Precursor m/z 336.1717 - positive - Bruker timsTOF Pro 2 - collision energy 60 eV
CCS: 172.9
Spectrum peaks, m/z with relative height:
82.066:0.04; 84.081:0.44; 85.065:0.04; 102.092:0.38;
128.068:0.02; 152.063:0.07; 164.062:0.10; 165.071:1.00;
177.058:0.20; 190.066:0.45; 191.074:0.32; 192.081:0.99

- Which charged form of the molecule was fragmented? [M+H]+
- Neutral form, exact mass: 335.1634
- Formula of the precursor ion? C20H22N3O2+
- Assigned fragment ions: 192.081 C14H10N+; 191.074 C14H9N+; 190.066 C14H8N+; 177.058 C13H7N+; 165.071 C13H9+; 164.062 C13H8+; 102.092 C5H12NO+; 84.081 C5H10N+
- what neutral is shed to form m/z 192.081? C6H12N2O2
- Give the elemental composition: C20H21N3O2
- Can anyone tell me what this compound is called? N-({2'-cyano-[1,1'-biphenyl]-4-yl}methyl)-2-(hydroxymethyl)pyrrolidine-1-carboxamide
- Structure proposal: c1(-c2ccccc2C#N)ccc(CNC(=O)N2CCCC2CO)cc1
